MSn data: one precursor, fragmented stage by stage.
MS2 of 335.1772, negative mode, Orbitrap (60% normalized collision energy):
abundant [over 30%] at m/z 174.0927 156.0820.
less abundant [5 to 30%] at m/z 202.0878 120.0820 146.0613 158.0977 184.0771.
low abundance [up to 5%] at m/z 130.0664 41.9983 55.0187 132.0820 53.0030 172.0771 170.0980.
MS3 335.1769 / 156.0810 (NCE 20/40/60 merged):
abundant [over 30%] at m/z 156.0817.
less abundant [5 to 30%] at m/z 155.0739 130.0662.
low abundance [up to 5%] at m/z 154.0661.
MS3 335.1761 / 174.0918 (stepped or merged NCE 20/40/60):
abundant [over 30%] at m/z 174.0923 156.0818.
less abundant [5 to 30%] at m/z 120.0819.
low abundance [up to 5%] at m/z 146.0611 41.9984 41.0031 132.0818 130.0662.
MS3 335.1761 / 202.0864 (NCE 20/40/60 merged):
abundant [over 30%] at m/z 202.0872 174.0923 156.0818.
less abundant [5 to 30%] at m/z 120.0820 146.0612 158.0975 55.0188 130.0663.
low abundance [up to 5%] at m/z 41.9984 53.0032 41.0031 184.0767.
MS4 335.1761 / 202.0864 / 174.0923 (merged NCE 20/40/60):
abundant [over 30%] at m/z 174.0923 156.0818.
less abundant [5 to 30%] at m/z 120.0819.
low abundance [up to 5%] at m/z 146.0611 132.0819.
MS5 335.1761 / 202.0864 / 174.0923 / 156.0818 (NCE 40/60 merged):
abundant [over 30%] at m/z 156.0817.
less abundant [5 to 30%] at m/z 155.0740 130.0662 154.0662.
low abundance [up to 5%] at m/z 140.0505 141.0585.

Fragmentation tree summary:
C21H23N2O2-, minus C10H13NO2 gives C11H10N-
C21H23N2O2-, minus C10H11NO gives C11H12NO-
C21H23N2O2-, minus C9H11N gives C12H12NO2-, minus CO gives C11H12NO-, minus H2O gives C11H10N-
{"adduct": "[M-H]-", "formula": "C21H24N2O2", "smiles": "c1(C)cc(C)ccc1NC(=O)C1CC(=O)N(c2ccc(C)cc2C)C1"}
